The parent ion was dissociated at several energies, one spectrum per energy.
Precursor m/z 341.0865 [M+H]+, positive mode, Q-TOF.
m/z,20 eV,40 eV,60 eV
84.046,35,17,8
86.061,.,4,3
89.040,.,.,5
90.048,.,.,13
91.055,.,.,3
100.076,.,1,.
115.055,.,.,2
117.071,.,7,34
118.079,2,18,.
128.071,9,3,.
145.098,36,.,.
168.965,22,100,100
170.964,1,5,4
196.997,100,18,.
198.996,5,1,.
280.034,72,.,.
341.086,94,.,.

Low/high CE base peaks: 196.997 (C9H10Br+) / 168.965 (C7H6Br+).
{"fragments": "280.034 C13H15BrNO+, 196.997 C9H10Br+, 168.965 C7H6Br+, 145.098 C6H13N2O2+, 118.079 C9H10+, 117.071 C9H9+, 84.046 C4H6NO+", "formula": "C15H21BrN2O2", "smiles": "C1CNCC(CC(=O)NC(CC)c2ccc(Br)cc2)O1"}
